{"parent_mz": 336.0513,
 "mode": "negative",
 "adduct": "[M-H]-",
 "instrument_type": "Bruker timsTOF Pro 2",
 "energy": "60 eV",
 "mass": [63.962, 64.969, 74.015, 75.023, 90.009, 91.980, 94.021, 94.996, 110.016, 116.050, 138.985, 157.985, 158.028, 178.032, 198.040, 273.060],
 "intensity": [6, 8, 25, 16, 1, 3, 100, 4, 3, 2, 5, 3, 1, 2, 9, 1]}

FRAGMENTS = 198.040 C6H10F2NO2S-, 94.021 C6H3F-, 75.023 C6H3-, 74.015 C6H2-, 64.969 HO2S-
FORMULA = C13H14F3NO4S
SMILES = CC1(CC(F)F)CN(S(=O)(=O)c2ccc(C(=O)O)cc2F)C1
